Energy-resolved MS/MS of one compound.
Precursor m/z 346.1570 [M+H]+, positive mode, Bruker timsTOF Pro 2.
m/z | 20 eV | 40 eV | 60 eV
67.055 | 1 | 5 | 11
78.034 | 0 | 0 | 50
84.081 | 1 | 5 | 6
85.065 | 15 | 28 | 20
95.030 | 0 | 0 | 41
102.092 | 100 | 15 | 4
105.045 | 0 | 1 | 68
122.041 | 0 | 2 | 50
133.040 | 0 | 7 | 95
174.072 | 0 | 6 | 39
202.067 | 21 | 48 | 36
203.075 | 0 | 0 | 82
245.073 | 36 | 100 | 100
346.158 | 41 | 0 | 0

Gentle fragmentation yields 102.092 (C5H12NO+) as the main ion, while stronger fragmentation makes 245.073 (C13H10FN2O2+) the main ion.
{"fragments": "245.073 C13H10FN2O2+, 203.075 C12H10FNO+, 202.067 C12H9FNO+, 174.072 C11H9FN+, 105.045 C6H5N2+, 102.092 C5H12NO+, 95.030 C6H4F+, 85.065 C5H9O+", "formula": "C18H20FN3O3", "smiles": "O=C(NCc1ccc(Oc2ccc(F)cc2)nc1)NCC1CCCO1"}
